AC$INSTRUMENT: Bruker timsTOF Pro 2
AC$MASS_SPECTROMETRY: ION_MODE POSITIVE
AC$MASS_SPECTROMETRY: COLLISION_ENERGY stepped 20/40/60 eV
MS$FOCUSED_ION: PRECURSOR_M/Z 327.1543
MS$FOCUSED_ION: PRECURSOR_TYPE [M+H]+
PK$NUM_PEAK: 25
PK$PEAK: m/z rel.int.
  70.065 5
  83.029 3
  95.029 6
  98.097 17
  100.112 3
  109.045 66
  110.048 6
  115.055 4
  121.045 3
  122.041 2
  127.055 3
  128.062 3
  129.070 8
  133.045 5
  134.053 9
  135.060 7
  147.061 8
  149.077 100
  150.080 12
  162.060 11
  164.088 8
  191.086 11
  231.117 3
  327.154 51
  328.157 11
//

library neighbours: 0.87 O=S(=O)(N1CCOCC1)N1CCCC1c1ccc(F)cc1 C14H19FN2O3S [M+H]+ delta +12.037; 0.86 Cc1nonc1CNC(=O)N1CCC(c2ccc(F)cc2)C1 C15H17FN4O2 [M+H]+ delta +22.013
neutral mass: 326.1464
formula: C16H23FN2O2S
fragments: 149.077 C10H10F+, 109.045 C7H6F+, 98.097 C6H12N+
smiles: O=S(=O)(N1CCCCCC1)N1CCCC1c1ccc(F)cc1
